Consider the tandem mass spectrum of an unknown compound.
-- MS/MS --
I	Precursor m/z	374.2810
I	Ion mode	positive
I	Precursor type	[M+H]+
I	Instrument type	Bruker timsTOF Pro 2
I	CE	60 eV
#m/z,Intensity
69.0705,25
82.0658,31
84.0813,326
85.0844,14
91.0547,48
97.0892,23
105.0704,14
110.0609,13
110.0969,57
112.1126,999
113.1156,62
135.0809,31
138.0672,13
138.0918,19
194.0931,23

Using [M+H]+, the arithmetic 374.2810 - 1.0073 gives 373.2737 Da for M.
Elemental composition C22H35N3O2 (+2.1 ppm, RDBE 7), picked from 15 formulas within 10 ppm.
Taking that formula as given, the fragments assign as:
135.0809 C9H11O+, loss of C13H25N3O
112.1126 C7H14N+, loss of C15H22N2O2
110.0969 C7H12N+, loss of C15H24N2O2
91.0547 C7H7+, loss of C15H29N3O2; benzyl/tropylium
84.0813 C5H10N+, loss of C17H26N2O2; tetrahydropyridinium (piperidine type)
82.0658 C5H8N+, loss of C17H28N2O2
Pieces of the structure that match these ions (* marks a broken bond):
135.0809 *Cc1ccc(COC)cc1
112.1126 *C1CCN(CC)CC1
110.0969 *C1CCN(CC)CC1
Identification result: 1'-ethyl-N-{[4-(methoxymethyl)phenyl]methyl}-[1,4'-bipiperidine]-4-carboxamide (C22H35N3O2) with SMILES CCN1CCC(N2CCC(C(=O)NCc3ccc(COC)cc3)CC2)CC1.
